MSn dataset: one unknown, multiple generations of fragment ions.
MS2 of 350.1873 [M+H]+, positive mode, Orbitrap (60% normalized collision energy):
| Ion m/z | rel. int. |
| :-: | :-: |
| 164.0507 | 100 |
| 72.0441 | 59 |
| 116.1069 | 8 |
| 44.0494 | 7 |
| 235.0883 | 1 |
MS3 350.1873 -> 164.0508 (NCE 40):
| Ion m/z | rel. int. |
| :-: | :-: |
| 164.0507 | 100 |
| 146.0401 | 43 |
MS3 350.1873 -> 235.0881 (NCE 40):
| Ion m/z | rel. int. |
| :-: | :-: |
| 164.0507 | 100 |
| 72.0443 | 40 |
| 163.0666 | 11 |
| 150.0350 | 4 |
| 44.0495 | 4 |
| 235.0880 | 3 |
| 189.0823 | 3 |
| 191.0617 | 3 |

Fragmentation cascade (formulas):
C18H25FN3O3+ -(C9H18N2O2)-> C9H7FNO+
C18H25FN3O3+ -(C6H13NO)-> C12H12FN2O2+
What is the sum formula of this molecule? C18H24FN3O3. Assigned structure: CC1(C)CN(CCNC(=O)C2CC(=O)Nc3cc(F)ccc32)CCO1.
